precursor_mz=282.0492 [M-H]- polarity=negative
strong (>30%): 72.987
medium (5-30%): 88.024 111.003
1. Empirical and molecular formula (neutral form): C10H13N5OS2
2. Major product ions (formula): 111.003 C4H3N2S-
3. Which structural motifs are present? urea, thiazole
4. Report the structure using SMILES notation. CCc1nnc(NC(=O)NCc2cnc(C)s2)s1
5. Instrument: Bruker timsTOF Pro 2
6. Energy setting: 60 eV
7. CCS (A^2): 255.7
